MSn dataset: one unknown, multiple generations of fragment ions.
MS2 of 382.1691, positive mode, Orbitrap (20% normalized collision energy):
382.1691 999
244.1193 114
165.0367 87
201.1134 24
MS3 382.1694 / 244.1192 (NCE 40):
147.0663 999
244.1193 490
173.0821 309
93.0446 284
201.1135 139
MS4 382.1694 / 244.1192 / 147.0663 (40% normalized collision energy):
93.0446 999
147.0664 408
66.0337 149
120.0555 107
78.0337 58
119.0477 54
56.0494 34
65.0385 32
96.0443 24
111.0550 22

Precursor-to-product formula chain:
C20H24N5OS+, minus C8H10S gives C12H14N5O+, minus C5H7NO gives C7H7N4+
1. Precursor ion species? [M+H]+
2. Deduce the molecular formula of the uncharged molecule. C20H23N5OS
3. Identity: N-(1-{[1,2,4]TRIAZOLO[4,3-A]PYRIDIN-3-YL}PIPERIDIN-4-YL)-4,5,6,7-TETRAHYDRO-1-BENZOTHIOPHENE-2-CARBOXAMIDE
4. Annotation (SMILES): O=C(NC1CCN(c2nnc3ccccn23)CC1)c1cc2c(s1)CCCC2
